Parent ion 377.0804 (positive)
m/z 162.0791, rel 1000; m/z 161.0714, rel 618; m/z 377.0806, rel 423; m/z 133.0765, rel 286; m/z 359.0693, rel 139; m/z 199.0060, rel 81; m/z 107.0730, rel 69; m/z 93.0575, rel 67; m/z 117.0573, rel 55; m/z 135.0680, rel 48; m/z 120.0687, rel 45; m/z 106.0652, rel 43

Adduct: [M+H]+
Neutral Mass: 376.0729
Formula: C17H16N2O6S
Fragments: 359.0693 C17H15N2O5S+; 199.0060 C8H7O4S+; 162.0791 C9H10N2O+; 161.0714 C9H9N2O+; 133.0765 C8H9N2+
Smiles: COc1ccc(C(=O)O)cc1S(=O)(=O)Nc1ccc2c(c1)CCC(=O)N2
Instrument: Bruker timsTOF Pro 2
Collision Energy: stepped 20/40/60 eV
Ccs: 191.0
